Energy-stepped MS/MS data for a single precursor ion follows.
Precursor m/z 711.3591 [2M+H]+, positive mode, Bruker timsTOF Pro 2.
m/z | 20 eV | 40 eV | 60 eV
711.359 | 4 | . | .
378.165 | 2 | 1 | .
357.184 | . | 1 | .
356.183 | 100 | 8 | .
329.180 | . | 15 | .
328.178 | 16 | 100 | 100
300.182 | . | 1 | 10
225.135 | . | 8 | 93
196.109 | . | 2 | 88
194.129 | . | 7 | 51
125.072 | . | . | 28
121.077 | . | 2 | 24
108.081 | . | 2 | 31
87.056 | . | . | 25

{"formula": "C17H21N7O2", "smiles": "O=C(Cn1nnc(-c2ccccc2)n1)N1CCC(N2CCNC2=O)CC1"}
